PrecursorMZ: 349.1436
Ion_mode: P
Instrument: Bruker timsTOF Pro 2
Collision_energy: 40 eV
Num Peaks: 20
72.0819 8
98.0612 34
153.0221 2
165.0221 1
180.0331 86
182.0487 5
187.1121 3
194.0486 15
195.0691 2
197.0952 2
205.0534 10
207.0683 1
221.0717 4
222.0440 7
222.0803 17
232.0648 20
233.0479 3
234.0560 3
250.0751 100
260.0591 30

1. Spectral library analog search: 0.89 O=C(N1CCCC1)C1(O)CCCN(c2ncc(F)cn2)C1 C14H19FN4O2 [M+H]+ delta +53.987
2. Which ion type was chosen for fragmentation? [M+H]+
3. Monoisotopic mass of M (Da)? 348.1353
4. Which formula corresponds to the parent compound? C17H21ClN4O2
5. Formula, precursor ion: C17H22ClN4O2+
6. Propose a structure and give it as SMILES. Cc1c(Cl)cnc(N2CCCC(O)(C(=O)N3CCCC3)C2)c1C#N
